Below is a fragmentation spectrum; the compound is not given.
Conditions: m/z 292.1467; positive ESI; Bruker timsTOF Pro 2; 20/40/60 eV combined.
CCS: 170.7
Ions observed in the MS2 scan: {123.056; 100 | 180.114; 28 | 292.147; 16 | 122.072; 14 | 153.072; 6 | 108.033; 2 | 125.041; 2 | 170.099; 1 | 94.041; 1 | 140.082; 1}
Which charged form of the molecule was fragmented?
[M+H]+
Empirical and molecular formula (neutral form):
C15H18FN3O2
Report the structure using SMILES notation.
CCc1cc(C(=O)NC(C)COc2ccc(F)cc2)[nH]n1
Compound:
3-ethyl-N-[1-(4-fluorophenoxy)propan-2-yl]-1H-pyrazole-5-carboxamide
